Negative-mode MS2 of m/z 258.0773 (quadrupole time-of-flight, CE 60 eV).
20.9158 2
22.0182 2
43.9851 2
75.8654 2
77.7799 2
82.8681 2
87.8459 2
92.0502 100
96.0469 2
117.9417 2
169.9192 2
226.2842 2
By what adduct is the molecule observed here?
[M-H]-
Neutral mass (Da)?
259.0845
Which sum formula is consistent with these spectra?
C14H13NO4
Precursor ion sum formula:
C14H12NO4-
Peak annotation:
92.0502 C6H6N-
What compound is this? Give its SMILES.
Cc1cc(C)c(C(=O)Nc2cccc(C(=O)O)c2)o1
